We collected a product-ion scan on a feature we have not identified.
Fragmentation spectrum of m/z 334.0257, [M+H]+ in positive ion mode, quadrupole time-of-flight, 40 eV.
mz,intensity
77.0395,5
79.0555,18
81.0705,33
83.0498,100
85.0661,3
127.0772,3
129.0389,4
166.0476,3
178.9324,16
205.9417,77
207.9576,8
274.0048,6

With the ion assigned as [M+H]+, the free molecule has mass 334.0257 - 1.0073 = 333.0184.
Elemental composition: C13H14BrF2NO2, +2.5 ppm, RDBE 6.
Here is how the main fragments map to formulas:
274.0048 C11H11BrF2N+, loss of C2H4O2
207.9576 C6H5BrF2N+, loss of C7H10O2
205.9417 C6H3BrF2N+, loss of C7H12O2
129.0389 C6H5F2N+, loss of C7H10BrO2
127.0772 C7H11O2+, loss of C6H4BrF2N
83.0498 C5H7O+, loss of C8H8BrF2NO
81.0705 C6H9+, loss of C7H6BrF2NO2
These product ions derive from O=C(CCC1CCOC1)Nc1cc(Br)c(F)cc1F, molecular formula C13H14BrF2NO2.
